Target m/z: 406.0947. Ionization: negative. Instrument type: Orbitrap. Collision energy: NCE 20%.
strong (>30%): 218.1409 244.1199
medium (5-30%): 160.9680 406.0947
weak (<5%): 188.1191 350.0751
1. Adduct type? [M-H]-
2. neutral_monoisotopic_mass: 407.1028
3. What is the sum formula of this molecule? C17H19Cl2N7O
4. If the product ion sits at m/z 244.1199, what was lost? C5H4Cl2N2
5. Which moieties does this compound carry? urea, pyridine, pyrazole, aryl chloride
6. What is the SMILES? Cc1nn(C)c2nc(NNC(=O)Nc3cc(Cl)nc(Cl)c3)cc(C(C)C)c12
